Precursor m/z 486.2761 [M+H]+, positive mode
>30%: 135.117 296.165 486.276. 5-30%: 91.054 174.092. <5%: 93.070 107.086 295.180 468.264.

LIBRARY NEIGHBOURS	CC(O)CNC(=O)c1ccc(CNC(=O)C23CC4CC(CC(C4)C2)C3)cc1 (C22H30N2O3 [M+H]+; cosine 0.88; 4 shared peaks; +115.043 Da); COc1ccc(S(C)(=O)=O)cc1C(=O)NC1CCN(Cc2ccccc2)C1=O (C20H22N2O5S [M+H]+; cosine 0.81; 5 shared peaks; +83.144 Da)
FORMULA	C30H35N3O3
NEUTRAL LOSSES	H2O (water) to 468.264
DIAGNOSTIC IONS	91.054 = benzyl/tropylium
SMILES	O=C(NC1CCN(Cc2ccccc2)C1=O)c1ccc(CNC(=O)C23CC4CC(CC(C4)C2)C3)cc1
INSTRUMENT	Bruker timsTOF Pro 2
COLLISION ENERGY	20/40/60 eV combined
CCS	241.7
